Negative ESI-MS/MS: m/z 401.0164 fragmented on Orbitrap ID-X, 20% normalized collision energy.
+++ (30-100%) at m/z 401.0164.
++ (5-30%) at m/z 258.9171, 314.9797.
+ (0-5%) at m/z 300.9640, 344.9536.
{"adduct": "[M-H]-", "neutral_mass": "402.0249", "formula": "C15H19BrN2O4S", "fragments": "344.9536 C11H10BrN2O4S-, 300.9640 C10H10BrN2O2S-, 258.9171 C7H4BrN2O2S-", "smiles": "Cc1c(Br)sc2[nH]c(=O)n(C(C)(C)C(=O)OC(C)(C)C)c(=O)c12"}
